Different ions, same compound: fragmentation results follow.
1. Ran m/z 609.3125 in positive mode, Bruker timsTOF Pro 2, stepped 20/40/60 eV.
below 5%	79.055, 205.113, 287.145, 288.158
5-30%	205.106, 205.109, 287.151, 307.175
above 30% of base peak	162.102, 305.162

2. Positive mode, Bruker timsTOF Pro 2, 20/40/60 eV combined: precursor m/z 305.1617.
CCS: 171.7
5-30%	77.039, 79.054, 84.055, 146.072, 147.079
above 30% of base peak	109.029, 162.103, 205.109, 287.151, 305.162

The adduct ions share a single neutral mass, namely 304.1526 from 609.3125 as [2M+H]+; 304.1544 from 305.1617 as [M+H]+.
1. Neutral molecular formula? C15H20N4O3
2. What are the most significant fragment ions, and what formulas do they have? from the [M+H]+ precursor, 287.151 C15H19N4O2+; 205.109 C10H13N4O+; 162.103 C9H12N3+; 146.072 C8H8N3+; 109.029 C6H5O2+
3. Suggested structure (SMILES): OC1CC(c2nncn2C)CC1CNC(=O)c1ccc(C)o1
